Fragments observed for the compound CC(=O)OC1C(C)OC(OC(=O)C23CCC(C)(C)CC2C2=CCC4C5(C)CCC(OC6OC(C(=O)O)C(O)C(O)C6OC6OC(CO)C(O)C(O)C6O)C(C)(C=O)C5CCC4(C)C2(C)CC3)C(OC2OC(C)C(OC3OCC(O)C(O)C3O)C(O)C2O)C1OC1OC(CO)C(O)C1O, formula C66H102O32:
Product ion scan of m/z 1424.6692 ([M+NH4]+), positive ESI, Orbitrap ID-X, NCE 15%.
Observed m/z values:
**+++ (over 30%)** 111.0437, 189.0756, 335.1336
**++ (5 to 30%)** 171.0655, 317.1219, 321.1179, 453.3380
